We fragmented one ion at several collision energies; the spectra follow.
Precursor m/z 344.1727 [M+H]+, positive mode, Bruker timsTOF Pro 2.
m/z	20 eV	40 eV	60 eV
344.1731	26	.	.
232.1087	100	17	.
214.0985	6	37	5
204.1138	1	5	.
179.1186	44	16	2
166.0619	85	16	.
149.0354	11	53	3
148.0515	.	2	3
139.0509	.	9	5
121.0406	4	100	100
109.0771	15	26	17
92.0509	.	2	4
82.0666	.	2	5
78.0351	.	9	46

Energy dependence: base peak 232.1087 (C12H14N3O2+) at low CE -> 121.0406 (C6H5N2O+) at high CE.
Question: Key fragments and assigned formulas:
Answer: 232.1087 C12H14N3O2+, 214.0985 C12H12N3O+, 179.1186 C10H15N2O+, 166.0619 C7H8N3O2+, 149.0354 C7H5N2O2+, 121.0406 C6H5N2O+, 109.0771 C6H9N2+, 78.0351 C5H4N+
Question: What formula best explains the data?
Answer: C17H21N5O3
Question: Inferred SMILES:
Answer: CC(C)c1nc(C2(NC(=O)c3ccc(C(N)=O)cn3)CCCC2)no1
